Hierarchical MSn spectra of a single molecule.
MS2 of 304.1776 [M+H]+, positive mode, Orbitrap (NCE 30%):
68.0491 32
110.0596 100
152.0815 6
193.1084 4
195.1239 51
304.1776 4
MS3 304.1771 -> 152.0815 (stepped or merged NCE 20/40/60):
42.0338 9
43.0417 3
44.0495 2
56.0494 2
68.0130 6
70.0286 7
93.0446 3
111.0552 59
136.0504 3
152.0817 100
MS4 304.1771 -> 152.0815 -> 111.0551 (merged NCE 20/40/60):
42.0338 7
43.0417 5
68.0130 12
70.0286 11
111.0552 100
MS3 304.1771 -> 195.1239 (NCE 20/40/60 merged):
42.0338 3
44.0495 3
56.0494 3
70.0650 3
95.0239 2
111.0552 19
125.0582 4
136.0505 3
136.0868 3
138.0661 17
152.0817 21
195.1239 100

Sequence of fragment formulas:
C15H22N5O2+ -(C8H12N2O)-> C7H10N3O+ -(C2H3N)-> C5H7N2O+
C15H22N5O2+ -(C6H7NO)-> C9H15N4O+
Formula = C15H21N5O2
Smiles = COc1cc(N2CCN(Cc3c(C)noc3C)CC2)ncn1
Name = 4-{4-[(3,5-dimethyl-1,2-oxazol-4-yl)methyl]piperazin-1-yl}-6-methoxypyrimidine
